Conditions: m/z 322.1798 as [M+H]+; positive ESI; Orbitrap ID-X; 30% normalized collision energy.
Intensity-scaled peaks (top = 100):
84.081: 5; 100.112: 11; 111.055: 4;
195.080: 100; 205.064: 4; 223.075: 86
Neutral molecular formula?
C21H23NO2
Proposed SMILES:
C1(=O)c2ccccc2C(O)(Cc2ccccc2)N1C1CCCCC1
Compound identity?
3-benzyl-2-cyclohexyl-3-hydroxyisoindol-1-one
